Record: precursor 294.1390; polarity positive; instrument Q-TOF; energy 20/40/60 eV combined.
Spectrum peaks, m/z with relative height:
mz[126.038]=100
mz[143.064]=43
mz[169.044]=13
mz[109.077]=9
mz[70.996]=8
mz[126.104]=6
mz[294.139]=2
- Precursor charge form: [M+H]+
- PRECURSOR_FORMULA: C13H20N5OS+
- How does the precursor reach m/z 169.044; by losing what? C6H11N3
- Formula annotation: C13H19N5OS
- Annotated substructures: urea, pyrazole, thiazole
- Give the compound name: 3-[(2-ethyl-1,3-thiazol-4-yl)methyl]-1-[2-(1-methyl-1H-pyrazol-4-yl)ethyl]urea
- In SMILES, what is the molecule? CCc1nc(CNC(=O)NCCc2cnn(C)c2)cs1
